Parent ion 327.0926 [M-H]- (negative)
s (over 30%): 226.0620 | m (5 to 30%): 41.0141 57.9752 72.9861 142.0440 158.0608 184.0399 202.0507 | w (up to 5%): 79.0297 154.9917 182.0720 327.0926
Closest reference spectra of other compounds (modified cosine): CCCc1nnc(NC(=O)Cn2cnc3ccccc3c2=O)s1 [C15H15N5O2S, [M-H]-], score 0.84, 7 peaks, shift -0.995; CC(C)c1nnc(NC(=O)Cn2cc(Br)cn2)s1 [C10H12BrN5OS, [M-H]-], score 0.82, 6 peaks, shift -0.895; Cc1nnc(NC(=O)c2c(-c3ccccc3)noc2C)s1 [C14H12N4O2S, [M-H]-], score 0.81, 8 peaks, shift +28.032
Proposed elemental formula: C16H16N4O2S
Q: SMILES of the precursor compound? Cc1onc(-c2ccccc2)c1C(=O)Nc1nnc(C(C)C)s1
Instrument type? Orbitrap ID-X
Collision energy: NCE 45%
